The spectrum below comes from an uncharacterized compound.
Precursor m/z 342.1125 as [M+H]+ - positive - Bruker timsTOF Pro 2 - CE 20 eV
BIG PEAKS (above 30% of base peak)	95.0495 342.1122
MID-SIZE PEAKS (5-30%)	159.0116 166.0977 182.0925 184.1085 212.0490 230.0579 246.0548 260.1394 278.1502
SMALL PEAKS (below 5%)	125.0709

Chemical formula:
C14H19N3O5S
Structure, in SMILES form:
CCc1nnc(C2CN(S(=O)(=O)c3cc(C)oc3C)CCO2)o1
Any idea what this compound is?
4-[(2,5-dimethylfuran-3-yl)sulfonyl]-2-(5-ethyl-1,3,4-oxadiazol-2-yl)morpholine
